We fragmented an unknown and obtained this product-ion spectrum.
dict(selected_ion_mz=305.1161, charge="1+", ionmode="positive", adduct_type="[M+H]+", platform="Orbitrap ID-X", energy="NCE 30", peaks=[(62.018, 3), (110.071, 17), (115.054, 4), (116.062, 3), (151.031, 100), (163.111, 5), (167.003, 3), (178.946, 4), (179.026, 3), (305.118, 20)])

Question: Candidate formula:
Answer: C15H17ClN4O
Question: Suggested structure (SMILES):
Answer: Cc1nnc(CNC(=O)C2(c3ccc(Cl)cc3)CC2)n1C
Question: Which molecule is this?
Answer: 1-(4-chlorophenyl)-N-[(4,5-dimethyl-4H-1,2,4-triazol-3-yl)methyl]cyclopropane-1-carboxamide
